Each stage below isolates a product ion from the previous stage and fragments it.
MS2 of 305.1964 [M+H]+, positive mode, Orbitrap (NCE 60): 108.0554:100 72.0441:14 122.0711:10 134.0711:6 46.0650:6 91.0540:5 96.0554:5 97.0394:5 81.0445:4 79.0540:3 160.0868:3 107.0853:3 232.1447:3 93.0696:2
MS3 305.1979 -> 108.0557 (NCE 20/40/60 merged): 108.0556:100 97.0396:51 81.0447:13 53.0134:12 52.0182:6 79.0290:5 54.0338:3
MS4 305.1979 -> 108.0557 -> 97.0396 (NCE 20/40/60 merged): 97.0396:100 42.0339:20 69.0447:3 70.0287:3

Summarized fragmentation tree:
C16H25N4O2+ -(C11H19NO2)-> C5H6N3+
1. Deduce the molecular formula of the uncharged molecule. C16H24N4O2
2. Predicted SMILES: CN(C)C(=O)C1CCC(C2CCN(c3ncccn3)CC2)O1
